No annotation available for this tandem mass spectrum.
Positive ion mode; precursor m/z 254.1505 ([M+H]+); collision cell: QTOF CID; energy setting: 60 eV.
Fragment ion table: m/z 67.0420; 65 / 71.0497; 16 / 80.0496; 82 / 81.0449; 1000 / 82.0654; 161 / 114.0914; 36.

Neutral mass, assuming [M+H]+: 254.1505 - 1.0073 = 253.1432 Da.
Mass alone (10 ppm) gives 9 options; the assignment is C12H19N3O3, error +2.3 ppm, RDBE 5.
Formulas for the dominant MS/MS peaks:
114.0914 C6H12NO+, loss of C6H8N2O2
82.0654 C5H8N+, loss of C7H12N2O3
81.0449 C4H5N2+, loss of C8H15NO3
80.0496 C5H6N+, loss of C7H14N2O3
67.0420 C4H5N+, loss of C8H15N2O3
Fragment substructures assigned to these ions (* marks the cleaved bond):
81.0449 *Cc1ccn[nH]1
Thus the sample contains 1-[(2S,4S)-4-methoxy-2-(methoxymethyl)pyrrolidin-1-yl]-2-(1H-pyrazol-5-yl)ethan-1-one (C12H19N3O3), drawn as COCC1CC(OC)CN1C(=O)Cc1ccn[nH]1.
